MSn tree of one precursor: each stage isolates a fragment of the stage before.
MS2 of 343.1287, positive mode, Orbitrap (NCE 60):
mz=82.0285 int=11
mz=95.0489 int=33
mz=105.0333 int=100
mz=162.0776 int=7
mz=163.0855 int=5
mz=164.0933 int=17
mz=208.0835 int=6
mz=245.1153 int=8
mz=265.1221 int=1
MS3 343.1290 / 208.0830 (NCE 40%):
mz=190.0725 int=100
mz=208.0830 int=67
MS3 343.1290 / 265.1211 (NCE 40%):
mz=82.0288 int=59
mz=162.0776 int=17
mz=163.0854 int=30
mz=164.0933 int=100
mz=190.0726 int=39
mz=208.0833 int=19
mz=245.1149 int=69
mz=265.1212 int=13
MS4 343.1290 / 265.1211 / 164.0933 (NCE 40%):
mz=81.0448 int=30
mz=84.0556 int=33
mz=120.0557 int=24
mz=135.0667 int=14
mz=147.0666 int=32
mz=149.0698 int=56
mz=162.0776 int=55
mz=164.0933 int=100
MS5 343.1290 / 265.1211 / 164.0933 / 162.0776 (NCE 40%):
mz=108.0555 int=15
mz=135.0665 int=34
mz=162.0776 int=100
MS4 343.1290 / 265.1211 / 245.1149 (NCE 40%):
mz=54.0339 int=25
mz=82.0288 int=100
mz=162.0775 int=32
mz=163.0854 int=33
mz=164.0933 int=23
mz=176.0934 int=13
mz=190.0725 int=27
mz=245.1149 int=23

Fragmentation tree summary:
C18H19N2O5+, minus C8H7O2 gives C10H12N2O3+
- Ion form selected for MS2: [M+H]+
- What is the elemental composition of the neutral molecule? C18H18N2O5
- Predicted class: Carboxylic acids and derivatives / Amino acids, peptides, and analogues
- Resolved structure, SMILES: CCOC(=O)C(Cc1ccc([N+](=O)[O-])cc1)NC(=O)c1ccccc1
